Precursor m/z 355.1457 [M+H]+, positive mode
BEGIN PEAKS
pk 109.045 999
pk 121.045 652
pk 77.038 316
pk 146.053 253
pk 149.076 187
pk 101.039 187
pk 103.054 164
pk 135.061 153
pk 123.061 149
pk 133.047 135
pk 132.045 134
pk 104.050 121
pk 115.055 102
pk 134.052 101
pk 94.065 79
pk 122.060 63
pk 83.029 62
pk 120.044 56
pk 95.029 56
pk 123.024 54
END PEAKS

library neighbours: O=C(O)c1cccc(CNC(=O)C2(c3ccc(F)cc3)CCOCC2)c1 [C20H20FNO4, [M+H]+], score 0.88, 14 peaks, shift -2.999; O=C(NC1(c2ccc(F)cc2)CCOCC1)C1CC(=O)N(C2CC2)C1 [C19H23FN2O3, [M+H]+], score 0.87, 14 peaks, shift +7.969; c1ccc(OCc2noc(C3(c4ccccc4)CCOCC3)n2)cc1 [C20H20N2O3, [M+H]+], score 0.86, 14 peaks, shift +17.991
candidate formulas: C20H19FN2O3 (+1.3 ppm), C10H17F3N8O3 (+2.4 ppm), C15H28ClFN2S2 (+5.0 ppm), C16H28Cl2O4 (+5.5 ppm); 76 CHNOPSFCl formulas within 10 ppm
formula: C20H19FN2O3
diagnostic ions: 109.045 = fluorobenzyl, 77.038 = phenyl
smiles: Fc1ccc(C2(c3nc(COc4ccccc4)no3)CCOCC2)cc1
instrument: Bruker timsTOF Pro 2
collision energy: 60 eV
ccs: 178.4
